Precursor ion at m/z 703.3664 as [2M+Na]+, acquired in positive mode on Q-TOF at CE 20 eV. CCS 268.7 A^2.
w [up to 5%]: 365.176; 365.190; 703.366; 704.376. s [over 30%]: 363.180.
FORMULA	C19H24N4O2
FRAGMENTS	363.180 C19H24N4NaO2+
